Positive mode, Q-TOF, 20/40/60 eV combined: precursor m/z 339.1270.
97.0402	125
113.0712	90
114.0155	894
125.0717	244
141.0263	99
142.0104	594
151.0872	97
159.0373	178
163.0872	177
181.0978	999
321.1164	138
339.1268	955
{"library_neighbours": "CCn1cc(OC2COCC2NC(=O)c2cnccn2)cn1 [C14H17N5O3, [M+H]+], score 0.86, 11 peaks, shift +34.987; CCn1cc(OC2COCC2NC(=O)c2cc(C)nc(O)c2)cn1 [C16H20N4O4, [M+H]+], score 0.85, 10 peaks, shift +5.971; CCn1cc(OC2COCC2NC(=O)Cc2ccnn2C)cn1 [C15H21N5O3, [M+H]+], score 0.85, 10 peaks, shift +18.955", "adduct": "[M+H]+", "candidate_formulas": "C15H16F2N4O3 (+2.0 ppm), C11H22ClF3N2O4 (-6.8 ppm), C21H14N4O (+8.8 ppm); 71 CHNOPSFCl formulas within 10 ppm", "formula": "C15H16F2N4O3", "fragments": "321.1164 C15H15F2N4O2+, 159.0373 C6H5F2N2O+, 142.0104 C6H2F2NO+, 114.0155 C5H2F2N+, 97.0402 C4H5N2O+", "smiles": "CCn1cc(OC2COCC2NC(=O)c2ncc(F)cc2F)cn1"}
